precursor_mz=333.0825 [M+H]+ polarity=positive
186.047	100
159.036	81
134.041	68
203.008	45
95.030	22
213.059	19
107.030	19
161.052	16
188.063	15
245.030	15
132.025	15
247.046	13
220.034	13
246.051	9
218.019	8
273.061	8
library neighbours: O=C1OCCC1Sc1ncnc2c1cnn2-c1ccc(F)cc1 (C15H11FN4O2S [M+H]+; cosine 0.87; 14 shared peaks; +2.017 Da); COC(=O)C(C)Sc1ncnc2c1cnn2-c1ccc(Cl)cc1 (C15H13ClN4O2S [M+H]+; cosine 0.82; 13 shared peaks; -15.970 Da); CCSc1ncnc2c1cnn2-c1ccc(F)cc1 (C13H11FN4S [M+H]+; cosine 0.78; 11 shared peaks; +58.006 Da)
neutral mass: 332.0743
formula: C15H13FN4O2S
groups: ester, methoxy, thioether, benzene ring, pyrazole, pyrimidine, aryl fluoride
smiles: COC(=O)C(C)Sc1ncnc2c1cnn2-c1ccc(F)cc1
instrument: Bruker timsTOF Pro 2
collision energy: 60 eV
